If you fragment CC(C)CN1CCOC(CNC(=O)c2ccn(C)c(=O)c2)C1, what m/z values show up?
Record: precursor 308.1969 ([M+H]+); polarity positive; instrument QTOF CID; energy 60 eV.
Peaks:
x=78.034 y=21 (C5H4N+)
x=80.050 y=100 (C5H6N+)
x=82.065 y=16 (C5H8N+)
x=100.076 y=21 (C5H10NO+)
x=108.045 y=33 (C6H6NO+)
x=109.052 y=19 (C6H7NO+)
x=136.040 y=25 (C7H6NO2+)
x=138.055 y=18 (C7H8NO2+)
CCS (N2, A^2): 176.5
